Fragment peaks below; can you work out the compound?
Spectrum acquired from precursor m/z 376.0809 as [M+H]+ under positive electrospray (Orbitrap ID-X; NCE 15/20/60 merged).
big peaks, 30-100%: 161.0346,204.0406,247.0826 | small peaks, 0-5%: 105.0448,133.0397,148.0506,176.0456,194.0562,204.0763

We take [M+H]+, so the intact neutral weighs 376.0809 - 1.0073 = 375.0736 Da.
Of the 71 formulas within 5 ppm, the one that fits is C16H14ClN5O4 (+0.5 ppm, RDBE 12).
Product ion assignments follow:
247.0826 C11H11N4O3+, loss of C5H4ClNO
204.0406 C9H6N3O3+, loss of C7H9ClN2O
161.0346 C8H5N2O2+, loss of C8H10ClN3O2
Best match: Cn1c(=O)[nH]c(=O)c2cc(C(=O)NCCOc3ncccc3Cl)cnc21 [C16H14ClN5O4]
